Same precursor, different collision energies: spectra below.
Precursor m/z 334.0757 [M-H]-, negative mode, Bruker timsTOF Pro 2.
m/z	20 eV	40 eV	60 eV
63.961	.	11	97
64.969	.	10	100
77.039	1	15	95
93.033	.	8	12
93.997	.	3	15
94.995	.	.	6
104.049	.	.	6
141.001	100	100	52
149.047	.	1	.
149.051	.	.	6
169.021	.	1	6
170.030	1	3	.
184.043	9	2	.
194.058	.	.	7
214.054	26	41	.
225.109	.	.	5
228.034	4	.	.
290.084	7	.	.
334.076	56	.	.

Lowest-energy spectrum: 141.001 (C6H5O2S-) on top. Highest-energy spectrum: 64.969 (HO2S-) on top.
{"fragments": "141.001 C6H5O2S-; 93.997 CH4NO2S-; 93.033 C6H5O-; 77.039 C6H5-; 64.969 HO2S-; 63.961 O2S-", "formula": "C16H17NO5S", "smiles": "COc1ccccc1CN(C)S(=O)(=O)c1cccc(C(=O)O)c1"}
